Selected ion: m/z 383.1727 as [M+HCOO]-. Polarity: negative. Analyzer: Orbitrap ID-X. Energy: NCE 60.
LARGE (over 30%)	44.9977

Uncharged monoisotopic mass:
338.1743
Write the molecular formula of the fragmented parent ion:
C20H23N4O4-
Formula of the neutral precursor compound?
C19H22N4O2
Number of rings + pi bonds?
11
Please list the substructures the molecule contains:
methoxy; urea; benzene ring; pyrazole
Canonical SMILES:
N(C(=O)NCc1cn(C)nc1OC)C(C)c1cccc2ccccc12
